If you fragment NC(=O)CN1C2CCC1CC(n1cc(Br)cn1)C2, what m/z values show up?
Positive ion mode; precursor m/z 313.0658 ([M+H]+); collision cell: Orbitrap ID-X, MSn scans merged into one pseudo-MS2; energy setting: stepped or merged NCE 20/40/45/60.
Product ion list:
mz,intensity,formula
67.0541,22,C5H7+
68.0493,7,C4H6N+
80.0493,18,C5H6N+
93.0698,11,C7H9+
122.0963,35,C8H12N+
125.0709,9,C6H9N2O+
167.1179,100,C9H15N2O+
313.0659,93,C12H18BrN4O+
